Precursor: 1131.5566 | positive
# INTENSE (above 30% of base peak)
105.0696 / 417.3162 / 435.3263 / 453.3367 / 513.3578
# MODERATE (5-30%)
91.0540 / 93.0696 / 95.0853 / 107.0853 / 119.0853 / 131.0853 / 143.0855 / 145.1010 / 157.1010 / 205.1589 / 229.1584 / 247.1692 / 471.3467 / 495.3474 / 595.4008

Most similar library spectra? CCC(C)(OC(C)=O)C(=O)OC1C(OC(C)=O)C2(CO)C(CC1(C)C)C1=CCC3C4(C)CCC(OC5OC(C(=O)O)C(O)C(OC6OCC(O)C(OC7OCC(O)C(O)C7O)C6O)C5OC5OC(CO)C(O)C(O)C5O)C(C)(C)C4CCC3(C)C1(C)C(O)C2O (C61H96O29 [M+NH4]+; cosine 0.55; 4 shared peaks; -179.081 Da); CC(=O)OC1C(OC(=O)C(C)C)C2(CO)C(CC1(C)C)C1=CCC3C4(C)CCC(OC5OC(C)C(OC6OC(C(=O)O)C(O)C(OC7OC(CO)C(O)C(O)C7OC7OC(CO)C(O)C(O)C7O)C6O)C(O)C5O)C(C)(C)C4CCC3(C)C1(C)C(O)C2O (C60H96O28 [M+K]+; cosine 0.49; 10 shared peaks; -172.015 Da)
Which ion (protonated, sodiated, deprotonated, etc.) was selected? [M+H]+
Deduce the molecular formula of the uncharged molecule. C55H86O24
Molecular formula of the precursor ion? C55H87O24+
Chemical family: Terpene glycosides
Structural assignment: CC=C(C)C(=O)OC1C(O)C2(COC(C)=O)C(O)CC3(C)C(=CCC4C5(C)CCC(OC6OC(C(=O)O)C(OC7OC(CO)C(O)C(O)C7O)C(O)C6OC6OC(CO)C(O)C(O)C6O)C(C)(CO)C5CCC43C)C2CC1(C)C
Reported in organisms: Aesculus chinensis, Aesculus hippocastanum
Instrument: Orbitrap ID-X
Collision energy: NCE 15/20/60 merged
